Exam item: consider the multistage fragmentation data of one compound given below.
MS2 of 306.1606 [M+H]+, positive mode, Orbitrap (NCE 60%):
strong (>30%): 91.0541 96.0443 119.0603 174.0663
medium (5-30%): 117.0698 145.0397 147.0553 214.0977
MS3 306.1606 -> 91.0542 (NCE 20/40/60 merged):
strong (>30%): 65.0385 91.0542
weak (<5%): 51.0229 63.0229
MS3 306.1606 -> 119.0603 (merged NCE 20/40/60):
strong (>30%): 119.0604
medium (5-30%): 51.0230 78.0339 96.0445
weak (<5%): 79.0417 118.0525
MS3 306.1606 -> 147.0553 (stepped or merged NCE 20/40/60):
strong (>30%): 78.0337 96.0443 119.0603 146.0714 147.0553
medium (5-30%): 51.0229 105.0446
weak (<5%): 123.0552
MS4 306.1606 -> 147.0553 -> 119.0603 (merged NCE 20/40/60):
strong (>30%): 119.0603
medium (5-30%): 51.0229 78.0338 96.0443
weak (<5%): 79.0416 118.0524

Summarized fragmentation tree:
C19H20N3O+ -(C12H13N3O)-> C7H7+
C19H20N3O+ -(C12H13NO)-> C7H7N2+
C19H20N3O+ -(C11H13N)-> C8H7N2O+ -(CO)-> C7H7N2+
1. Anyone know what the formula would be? C19H19N3O
2. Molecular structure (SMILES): O=C(c1cnc2ccccn12)N1CCC(Cc2ccccc2)C1
